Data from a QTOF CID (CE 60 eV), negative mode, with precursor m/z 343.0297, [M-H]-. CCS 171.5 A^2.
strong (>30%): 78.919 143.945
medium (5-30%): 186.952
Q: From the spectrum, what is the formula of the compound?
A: C13H17BrN2O4
Q: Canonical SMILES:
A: CCn1cc(Br)cc1C(=O)N1CCC(OC)(C(=O)O)C1
Q: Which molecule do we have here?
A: 1-(4-bromo-1-ethyl-1H-pyrrole-2-carbonyl)-3-methoxypyrrolidine-3-carboxylic acid
